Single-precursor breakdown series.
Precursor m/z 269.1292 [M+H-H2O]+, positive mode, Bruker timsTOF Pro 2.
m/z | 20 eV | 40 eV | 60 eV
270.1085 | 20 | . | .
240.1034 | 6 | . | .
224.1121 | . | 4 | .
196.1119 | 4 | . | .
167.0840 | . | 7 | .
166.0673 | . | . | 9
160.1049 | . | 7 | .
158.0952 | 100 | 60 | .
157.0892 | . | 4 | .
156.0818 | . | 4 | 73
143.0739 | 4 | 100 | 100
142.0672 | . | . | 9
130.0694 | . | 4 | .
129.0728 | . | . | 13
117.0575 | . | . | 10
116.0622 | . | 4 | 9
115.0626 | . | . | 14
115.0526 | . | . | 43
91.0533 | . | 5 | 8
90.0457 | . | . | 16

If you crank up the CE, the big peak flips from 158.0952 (C11H12N+) to 143.0739 (C10H9N+).
List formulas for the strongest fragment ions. 158.0952 C11H12N+; 156.0818 C11H10N+; 143.0739 C10H9N+; 117.0575 C8H7N+; 115.0626 C5H9NO2+
Best-fit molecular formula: C16H18N2O3
Enter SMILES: Cc1cccc2[nH]cc(CCNC(=O)C3CC3C(=O)O)c12
